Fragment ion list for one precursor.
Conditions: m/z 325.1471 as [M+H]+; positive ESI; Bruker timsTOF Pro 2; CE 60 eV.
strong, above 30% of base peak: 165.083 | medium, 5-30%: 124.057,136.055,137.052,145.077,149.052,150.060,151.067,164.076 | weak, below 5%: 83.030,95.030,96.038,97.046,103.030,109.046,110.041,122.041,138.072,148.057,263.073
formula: C18H17FN4O
smiles: CCCN1CCN(C(=O)c2ccc(C#N)cn2)c2cc(F)ccc21
